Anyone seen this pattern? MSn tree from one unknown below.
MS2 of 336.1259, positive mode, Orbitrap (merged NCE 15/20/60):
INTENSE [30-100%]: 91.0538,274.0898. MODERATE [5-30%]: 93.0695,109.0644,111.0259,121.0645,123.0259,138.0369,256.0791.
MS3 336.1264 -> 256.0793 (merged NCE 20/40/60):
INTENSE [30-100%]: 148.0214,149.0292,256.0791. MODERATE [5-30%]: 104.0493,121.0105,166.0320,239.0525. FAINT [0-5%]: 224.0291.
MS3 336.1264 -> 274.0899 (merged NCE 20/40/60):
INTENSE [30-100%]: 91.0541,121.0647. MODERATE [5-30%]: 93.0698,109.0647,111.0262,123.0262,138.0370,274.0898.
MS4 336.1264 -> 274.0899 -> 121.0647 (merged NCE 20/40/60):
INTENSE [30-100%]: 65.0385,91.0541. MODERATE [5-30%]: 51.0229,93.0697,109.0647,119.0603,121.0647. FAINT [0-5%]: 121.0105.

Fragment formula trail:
C17H22NO4S+ -(C2H8O3)-> C15H14NOS+
C17H22NO4S+ -(C2H6O2)-> C15H16NO2S+ -(C7H7NOS)-> C8H9O+
Which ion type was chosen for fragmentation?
[M+H]+
Formula:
C17H21NO4S
Write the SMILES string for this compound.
Cc1ccccc1OCC(=O)NCC(OCCO)c1ccsc1
